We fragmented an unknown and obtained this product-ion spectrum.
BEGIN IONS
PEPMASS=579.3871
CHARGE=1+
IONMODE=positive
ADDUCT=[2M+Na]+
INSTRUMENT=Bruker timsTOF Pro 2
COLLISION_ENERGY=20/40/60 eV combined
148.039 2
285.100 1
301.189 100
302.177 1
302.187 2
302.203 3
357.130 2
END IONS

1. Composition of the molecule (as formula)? C16H26N2O2
2. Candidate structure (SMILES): C(Cc1ccc[nH]1)NC(=O)C(O)C1CCCCCCC1
3. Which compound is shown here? 2-cyclooctyl-2-hydroxy-N-[2-(1H-pyrrol-2-yl)ethyl]acetamide
